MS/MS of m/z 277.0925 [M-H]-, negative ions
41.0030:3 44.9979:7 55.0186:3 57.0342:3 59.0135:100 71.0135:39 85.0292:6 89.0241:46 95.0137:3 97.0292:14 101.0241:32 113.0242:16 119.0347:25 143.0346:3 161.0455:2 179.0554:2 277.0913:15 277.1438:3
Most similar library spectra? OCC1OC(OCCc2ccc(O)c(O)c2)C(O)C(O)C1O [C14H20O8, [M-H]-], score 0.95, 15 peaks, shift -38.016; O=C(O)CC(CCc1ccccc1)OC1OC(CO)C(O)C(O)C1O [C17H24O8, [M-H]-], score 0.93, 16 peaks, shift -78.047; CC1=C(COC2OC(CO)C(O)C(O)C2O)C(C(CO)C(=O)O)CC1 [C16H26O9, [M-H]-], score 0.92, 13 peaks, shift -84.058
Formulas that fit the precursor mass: C12H17ClF2N2O (+0.1 ppm), C13H15FN4S (-1.3 ppm), C11H18O8 (-1.4 ppm), C14H21Cl2F (-2.4 ppm), C15H16ClFN2 (+4.2 ppm); 13 CHNOPSFCl formulas within 5 ppm
Predicted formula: C11H18O8
Note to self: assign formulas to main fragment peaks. 89.0241 C3H5O3-, 71.0135 C3H3O2-, 59.0135 C2H3O2-
Key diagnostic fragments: 113.0242 = hexuronic-acid or hexose ring fragment; 59.0135 = acetate or sugar cross-ring ion
Compound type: Lipids and lipid-like molecules / Saccharolipids
Identify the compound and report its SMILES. C1(O)C(OCCC(=C)C(=O)O)OC(CO)C(O)C1O
Substance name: Securiterpenoside
Which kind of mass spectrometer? Orbitrap ID-X
Energy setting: stepped or merged NCE 20/30/60
